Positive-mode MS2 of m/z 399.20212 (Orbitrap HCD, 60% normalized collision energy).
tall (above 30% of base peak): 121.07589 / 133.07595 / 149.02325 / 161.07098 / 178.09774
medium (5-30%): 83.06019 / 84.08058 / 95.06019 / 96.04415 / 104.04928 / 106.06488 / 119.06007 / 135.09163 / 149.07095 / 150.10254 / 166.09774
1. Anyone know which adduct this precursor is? [M+H]+
2. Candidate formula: C21H26N4O4
3. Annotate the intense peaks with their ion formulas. 178.09774 C9H12N3O+; 161.07098 C9H9N2O+; 149.02325 C8H5O3+; 133.07595 C8H9N2+; 121.07589 C7H9N2+
4. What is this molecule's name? rac-3-({[(2R,3S)-1-tert-butyl-2-(1-methyl-1H-pyrazol-4-yl)-5-oxopyrrolidin-3-yl]methyl}carbamoyl)benzoic acid
5. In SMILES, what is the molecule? Cn1cc(C2C(CNC(=O)c3cccc(C(=O)O)c3)CC(=O)N2C(C)(C)C)cn1
